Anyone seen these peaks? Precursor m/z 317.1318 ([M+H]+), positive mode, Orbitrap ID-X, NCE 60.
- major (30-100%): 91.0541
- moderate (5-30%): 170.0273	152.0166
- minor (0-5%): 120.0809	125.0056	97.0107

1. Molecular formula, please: C17H20N2O2S
2. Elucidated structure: CCOC(=O)c1c(N)sc2c1CCN(Cc1ccccc1)C2
3. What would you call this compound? Tinoridine
